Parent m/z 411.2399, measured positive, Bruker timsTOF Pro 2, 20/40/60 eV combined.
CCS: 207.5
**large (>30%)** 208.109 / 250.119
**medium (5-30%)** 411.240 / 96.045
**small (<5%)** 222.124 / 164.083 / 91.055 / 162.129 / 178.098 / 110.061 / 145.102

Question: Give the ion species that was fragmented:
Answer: [M+H]+
Question: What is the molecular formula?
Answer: C23H30N4O3
Question: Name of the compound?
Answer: 3-[4-methyl-2-(morpholin-4-yl)-6-oxo-1,6-dihydropyrimidin-5-yl]-N-[(1-phenylcyclobutyl)methyl]propanamide
Question: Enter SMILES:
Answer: Cc1nc(N2CCOCC2)[nH]c(=O)c1CCC(=O)NCC1(c2ccccc2)CCC1
